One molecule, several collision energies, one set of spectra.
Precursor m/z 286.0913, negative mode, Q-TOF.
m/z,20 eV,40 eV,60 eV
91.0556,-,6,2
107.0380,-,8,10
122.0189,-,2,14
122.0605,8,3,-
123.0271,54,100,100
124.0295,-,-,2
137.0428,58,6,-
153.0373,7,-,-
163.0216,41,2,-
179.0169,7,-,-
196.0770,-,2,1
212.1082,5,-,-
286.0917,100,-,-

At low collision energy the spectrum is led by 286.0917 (C16H16NO2S-); at high energy, 123.0271 (C7H7S-) takes over.
Q: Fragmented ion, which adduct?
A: [M-H]-
Q: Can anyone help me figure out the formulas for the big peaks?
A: 163.0216 C9H7OS-; 137.0428 C8H9S-; 123.0271 C7H7S-; 122.0189 C7H6S-; 107.0380 C6H5NO-
Q: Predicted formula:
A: C16H17NO2S
Q: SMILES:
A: COc1cccc(NC(=O)CSc2ccc(C)cc2)c1
